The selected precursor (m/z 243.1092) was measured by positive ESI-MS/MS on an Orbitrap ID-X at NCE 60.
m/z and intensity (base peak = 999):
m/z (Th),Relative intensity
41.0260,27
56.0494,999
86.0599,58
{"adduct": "[M]+", "formula": "C9H15N4O4+", "fragments": "86.0599 C4H8NO+; 56.0494 C3H6N+", "groups": "carbamate; morpholine", "smiles": "O=C(Nc1c[n+](N2CCOCC2)no1)OCC", "name": "molsidomine"}
